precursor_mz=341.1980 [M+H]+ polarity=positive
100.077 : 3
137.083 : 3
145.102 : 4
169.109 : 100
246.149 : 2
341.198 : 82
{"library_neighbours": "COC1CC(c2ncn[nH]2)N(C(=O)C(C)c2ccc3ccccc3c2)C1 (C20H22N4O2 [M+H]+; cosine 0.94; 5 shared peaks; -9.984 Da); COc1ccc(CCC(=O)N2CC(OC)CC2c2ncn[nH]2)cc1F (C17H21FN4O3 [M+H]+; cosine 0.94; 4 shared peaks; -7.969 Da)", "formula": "C19H24N4O2", "fragments": "169.109 C7H13N4O+, 145.102 C11H13+, 100.077 C5H10NO+", "smiles": "COC1CC(c2ncn[nH]2)N(C(=O)Cc2ccc3c(c2)CCCC3)C1", "instrument": "Bruker timsTOF Pro 2", "collision_energy": "20 eV", "ccs": "183.5"}
